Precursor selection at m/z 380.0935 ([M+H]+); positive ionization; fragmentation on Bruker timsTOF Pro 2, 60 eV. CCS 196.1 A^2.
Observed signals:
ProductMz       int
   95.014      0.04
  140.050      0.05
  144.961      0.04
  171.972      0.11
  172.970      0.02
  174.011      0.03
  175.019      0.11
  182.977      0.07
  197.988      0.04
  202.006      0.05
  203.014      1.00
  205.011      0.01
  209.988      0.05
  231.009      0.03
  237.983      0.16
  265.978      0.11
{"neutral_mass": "379.0854", "precursor_ion": "C18H20Cl2N3O2+", "fragments": "265.978 C12H6Cl2NO2+; 237.983 C11H6Cl2NO+; 209.988 C10H6Cl2N+; 202.006 C11H5ClNO+; 144.961 C6H3Cl2+", "formula": "C18H19Cl2N3O2", "rdbe": "10", "groups": "amide; secondary amine; benzene ring; pyridine; pyrrolidine; aryl chloride", "name": "({1-[6-(2,3-dichlorophenoxy)pyridine-3-carbonyl]pyrrolidin-3-yl}methyl)(methyl)amine", "smiles": "CNCC1CCN(C(=O)c2ccc(Oc3cccc(Cl)c3Cl)nc2)C1"}
